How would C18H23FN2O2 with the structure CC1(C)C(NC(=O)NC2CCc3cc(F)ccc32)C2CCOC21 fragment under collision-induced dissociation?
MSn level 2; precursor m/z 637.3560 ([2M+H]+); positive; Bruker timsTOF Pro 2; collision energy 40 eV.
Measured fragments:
185.1290 100 C9H17N2O2+
135.0602 39 C9H8F+
142.1236 24 C8H16NO+
125.0946 8 C8H13O+
Collision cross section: 258.0
